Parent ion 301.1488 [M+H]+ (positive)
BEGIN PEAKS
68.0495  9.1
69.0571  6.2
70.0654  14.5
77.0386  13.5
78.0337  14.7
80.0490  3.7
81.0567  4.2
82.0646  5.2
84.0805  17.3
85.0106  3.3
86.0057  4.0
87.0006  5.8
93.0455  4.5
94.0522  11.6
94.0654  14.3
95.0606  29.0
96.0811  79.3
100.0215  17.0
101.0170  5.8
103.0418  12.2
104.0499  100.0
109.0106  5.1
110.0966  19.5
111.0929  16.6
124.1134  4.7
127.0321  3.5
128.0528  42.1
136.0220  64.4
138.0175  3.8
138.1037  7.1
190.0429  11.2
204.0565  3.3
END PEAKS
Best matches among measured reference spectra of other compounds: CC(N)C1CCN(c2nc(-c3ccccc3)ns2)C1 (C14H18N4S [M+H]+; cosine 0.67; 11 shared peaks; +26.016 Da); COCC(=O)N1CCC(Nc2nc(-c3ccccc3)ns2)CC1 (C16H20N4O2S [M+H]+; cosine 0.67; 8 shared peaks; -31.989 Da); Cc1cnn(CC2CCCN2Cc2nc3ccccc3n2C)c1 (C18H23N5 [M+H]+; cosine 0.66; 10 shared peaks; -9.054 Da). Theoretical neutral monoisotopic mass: 300.1409. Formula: C16H20N4S. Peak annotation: 110.0966 C7H12N+; 96.0811 C6H10N+; 95.0606 C5H7N2+. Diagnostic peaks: 77.0386 = phenyl, 70.0654 = pyrrolinium (proline/pyrrolidine immonium). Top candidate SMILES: c1ccc(-c2nsc(N3CCC(N4CCCC4)C3)n2)cc1. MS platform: Bruker timsTOF Pro 2. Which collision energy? 60 eV. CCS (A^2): 165.7.
